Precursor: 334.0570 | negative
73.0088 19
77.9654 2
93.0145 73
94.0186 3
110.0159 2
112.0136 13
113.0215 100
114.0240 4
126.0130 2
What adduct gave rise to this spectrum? [M-H]-
Monoisotopic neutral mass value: 335.0639
Best-fit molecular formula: C13H15F2NO5S
Assign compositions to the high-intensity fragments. 113.0215 C6H3F2-, 112.0136 C6H2F2-, 93.0145 C6H2F-, 73.0088 C6H-
Functional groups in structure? carboxylic acid, methoxy, sulfonamide, benzene ring, pyrrolidine, aryl fluoride
Tentative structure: COCC1(C(=O)O)CCCN1S(=O)(=O)c1cccc(F)c1F
Instrument: Bruker timsTOF Pro 2
Energy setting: 60 eV
CCS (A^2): 164.7
